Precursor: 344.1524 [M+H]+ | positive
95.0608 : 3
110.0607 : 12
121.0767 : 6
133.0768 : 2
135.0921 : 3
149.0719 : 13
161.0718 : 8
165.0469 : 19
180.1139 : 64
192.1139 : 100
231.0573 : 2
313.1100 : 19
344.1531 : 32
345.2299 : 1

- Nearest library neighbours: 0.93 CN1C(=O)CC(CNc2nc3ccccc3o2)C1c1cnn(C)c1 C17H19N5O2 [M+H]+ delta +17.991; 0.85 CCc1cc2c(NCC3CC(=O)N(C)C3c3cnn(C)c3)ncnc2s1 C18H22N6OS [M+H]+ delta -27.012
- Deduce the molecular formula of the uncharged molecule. C17H18FN5O2
- What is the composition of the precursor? C17H19FN5O2+
- functional_groups: lactam, benzene ring, pyrazole, aryl fluoride
- Tentative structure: CN1C(=O)CC(CNc2nc3cc(F)ccc3o2)C1c1cnn(C)c1
- MS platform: Bruker timsTOF Pro 2
- Collision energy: 20 eV
- CCS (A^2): 181.3
